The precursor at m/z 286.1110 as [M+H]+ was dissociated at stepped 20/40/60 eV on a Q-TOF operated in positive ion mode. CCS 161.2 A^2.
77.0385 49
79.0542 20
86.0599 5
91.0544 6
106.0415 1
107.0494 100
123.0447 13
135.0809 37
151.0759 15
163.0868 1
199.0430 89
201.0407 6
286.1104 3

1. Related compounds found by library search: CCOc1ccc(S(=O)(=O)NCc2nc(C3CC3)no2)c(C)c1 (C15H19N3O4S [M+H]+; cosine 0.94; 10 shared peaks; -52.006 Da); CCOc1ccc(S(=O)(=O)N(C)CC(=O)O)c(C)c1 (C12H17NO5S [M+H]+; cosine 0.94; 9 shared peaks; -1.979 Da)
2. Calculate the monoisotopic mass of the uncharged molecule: 285.1035
3. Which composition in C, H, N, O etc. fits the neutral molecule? C13H19NO4S
4. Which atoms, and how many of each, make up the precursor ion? C13H20NO4S+
5. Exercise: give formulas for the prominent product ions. 199.0430 C9H11O3S+, 135.0809 C9H11O+, 107.0494 C7H7O+, 79.0542 C6H7+, 77.0385 C6H5+
6. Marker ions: 77.0385 = phenyl
7. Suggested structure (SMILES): c1(C)ccc(S(=O)(=O)N2CCOCC2)c(OCC)c1
